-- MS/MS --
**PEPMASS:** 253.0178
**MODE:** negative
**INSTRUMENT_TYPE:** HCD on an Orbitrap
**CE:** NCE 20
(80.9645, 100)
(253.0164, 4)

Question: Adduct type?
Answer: [M-H]-
Question: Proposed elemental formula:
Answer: C11H10O5S
Question: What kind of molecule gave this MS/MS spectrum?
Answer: Benzenoids > Naphthalenes > Naphthoquinones
Question: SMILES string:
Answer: CC1(S(=O)(=O)O)CC(=O)c2ccccc2C1=O
Question: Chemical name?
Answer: Menadione bisulfite
